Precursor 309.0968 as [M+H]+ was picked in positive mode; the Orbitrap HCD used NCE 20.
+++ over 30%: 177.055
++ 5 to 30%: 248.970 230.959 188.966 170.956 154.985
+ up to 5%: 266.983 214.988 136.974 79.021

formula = C15H16O7
fragments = 177.055 C10H9O3+
